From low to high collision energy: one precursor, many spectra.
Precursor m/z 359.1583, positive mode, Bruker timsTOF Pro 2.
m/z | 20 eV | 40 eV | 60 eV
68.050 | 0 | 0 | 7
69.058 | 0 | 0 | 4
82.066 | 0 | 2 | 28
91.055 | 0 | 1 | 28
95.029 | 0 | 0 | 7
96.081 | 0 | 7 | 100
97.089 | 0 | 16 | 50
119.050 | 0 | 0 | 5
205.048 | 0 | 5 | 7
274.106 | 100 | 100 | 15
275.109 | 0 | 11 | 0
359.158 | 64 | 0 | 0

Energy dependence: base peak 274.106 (C13H15F3NO2+) at low CE -> 96.081 (C6H10N+) at high CE.
adduct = [M+H]+
fragments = 274.106 C13H15F3NO2+; 97.089 C6H11N+; 96.081 C6H10N+; 91.055 C7H7+; 82.066 C5H8N+
formula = C17H21F3N2O3
smiles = C1CCN(CCOc2ccc(OC(F)(F)F)cc2)C1C(=O)NC1CC1
